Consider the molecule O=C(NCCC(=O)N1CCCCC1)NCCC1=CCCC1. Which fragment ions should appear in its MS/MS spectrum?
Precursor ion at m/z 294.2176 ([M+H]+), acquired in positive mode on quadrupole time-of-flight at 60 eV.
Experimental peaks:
69.070 8 C5H9+
77.039 3 C6H5+
84.082 11 C5H10N+
86.097 100 C5H12N+
93.071 2 C7H9+
95.086 7 C7H11+
110.097 3 C7H12N+
112.076 73 C6H10NO+
112.113 14 C7H14N+
128.108 12 C7H14NO+
140.108 79 C8H14NO+
183.114 4 C9H15N2O2+
Collision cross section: 177.7
